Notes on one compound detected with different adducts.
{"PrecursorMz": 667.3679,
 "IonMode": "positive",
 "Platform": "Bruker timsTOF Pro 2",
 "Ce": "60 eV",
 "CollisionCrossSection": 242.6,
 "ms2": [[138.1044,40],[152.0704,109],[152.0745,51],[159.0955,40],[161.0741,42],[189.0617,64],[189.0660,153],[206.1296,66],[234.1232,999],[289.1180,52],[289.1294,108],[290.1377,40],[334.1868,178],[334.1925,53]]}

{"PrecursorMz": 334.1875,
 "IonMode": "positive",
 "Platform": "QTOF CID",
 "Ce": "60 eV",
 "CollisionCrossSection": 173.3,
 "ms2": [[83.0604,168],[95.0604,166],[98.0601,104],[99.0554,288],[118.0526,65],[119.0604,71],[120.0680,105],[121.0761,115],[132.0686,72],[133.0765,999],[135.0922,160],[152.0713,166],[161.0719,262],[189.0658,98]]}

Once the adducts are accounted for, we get 333.1803 from 667.3679 as [2M+H]+; 333.1802 from 334.1875 as [M+H]+.
{"formula": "C16H23N5O3", "fragments": "from the [M+H]+ precursor, 161.0719 C9H9N2O+; 133.0765 C8H9N2+; 99.0554 C4H7N2O+; 95.0604 C5H7N2+; 83.0604 C4H7N2+", "smiles": "CCN1C(=O)CCC(C(=O)N2CCNC(=O)C2)C1c1nccn1C"}
